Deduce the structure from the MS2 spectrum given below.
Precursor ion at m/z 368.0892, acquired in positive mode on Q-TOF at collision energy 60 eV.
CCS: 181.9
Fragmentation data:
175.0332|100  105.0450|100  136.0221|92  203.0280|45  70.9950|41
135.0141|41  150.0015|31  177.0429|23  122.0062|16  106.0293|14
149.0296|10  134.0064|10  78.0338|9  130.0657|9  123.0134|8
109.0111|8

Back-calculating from [M+H]+, 368.0892 - 1.0073 yields a neutral mass of 367.0819 Da.
Mass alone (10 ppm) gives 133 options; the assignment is C19H17N3OS2, error +1.7 ppm, RDBE 13.
Sub-formulas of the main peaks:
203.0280 C10H7N2OS+, loss of C9H11NS
175.0332 C9H7N2S+, loss of C10H11NOS
150.0015 C7H4NOS+, loss of C12H14N2S
149.0296 C8H7NS+, loss of C11H11N2OS
136.0221 C7H6NS+, loss of C12H12N2OS
135.0141 C7H5NS+, loss of C12H13N2OS
134.0064 C7H4NS+, loss of C12H14N2OS
122.0062 C6H4NS+, loss of C13H14N2OS
70.9950 C3H3S+, loss of C16H15N3OS
Pieces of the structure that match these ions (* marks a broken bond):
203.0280 *C(=O)c1sc(-c2ccccn2)nc1C
175.0332 *c1sc(-c2ccccn2)nc1C
70.9950 *CCCS*
Structure: Cc1nc(-c2ccccn2)sc1C(=O)N1CCCSc2ccccc21 (C19H17N3OS2).
